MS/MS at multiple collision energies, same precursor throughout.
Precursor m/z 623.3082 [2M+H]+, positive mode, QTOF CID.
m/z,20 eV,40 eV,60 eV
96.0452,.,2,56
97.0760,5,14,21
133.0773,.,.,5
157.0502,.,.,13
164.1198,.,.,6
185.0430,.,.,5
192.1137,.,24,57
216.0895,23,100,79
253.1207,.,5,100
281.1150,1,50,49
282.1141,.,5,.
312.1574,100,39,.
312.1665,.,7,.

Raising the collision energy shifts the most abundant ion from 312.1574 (C15H18N7O+) to 253.1207 (C13H13N6+).
fragments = 312.1574 C15H18N7O+, 281.1150 C14H13N6O+, 253.1207 C13H13N6+, 216.0895 C10H10N5O+, 192.1137 C10H14N3O+, 157.0502 C8H5N4+, 97.0760 C5H9N2+, 96.0452 C5H6NO+
formula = C15H17N7O
smiles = Cc1c(C2C(Nc3ccc(C#N)nn3)CC(=O)N2C)cnn1C
